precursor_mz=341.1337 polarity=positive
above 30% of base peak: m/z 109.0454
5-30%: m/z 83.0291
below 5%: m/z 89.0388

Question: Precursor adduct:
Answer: [M+H]+
Question: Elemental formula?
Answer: C16H21FN2O3S
Question: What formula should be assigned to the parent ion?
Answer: C16H22FN2O3S+
Question: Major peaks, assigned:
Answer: 109.0454 C7H6F+
Question: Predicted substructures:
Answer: sulfonamide, benzene ring, aryl fluoride
Question: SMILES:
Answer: CCCCN(Cc1ccccc1F)S(=O)(=O)Cc1cc(C)on1
Question: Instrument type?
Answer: Bruker timsTOF Pro 2
Question: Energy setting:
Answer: 60 eV
Question: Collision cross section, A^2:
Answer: 178.7
